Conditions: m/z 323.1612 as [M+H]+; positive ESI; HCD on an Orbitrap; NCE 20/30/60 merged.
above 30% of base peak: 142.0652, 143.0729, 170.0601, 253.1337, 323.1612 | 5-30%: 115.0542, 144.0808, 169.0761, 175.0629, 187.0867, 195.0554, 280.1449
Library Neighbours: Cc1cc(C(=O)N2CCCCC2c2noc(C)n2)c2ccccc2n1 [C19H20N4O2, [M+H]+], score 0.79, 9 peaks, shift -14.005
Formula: C17H18N6O
Fragments: 253.1337 C16H17N2O+; 195.0554 C12H7N2O+; 187.0867 C11H11N2O+; 170.0601 C11H8NO+; 169.0761 C11H9N2+; 144.0808 C10H10N+; 143.0729 C10H9N+; 142.0652 C10H8N+
Rdbe: 12
Groups: amide, benzene ring, pyridine
Smiles: Cc1ccnc2ccc(C(=O)NC3(c4nn[nH]n4)CCCC3)cc12
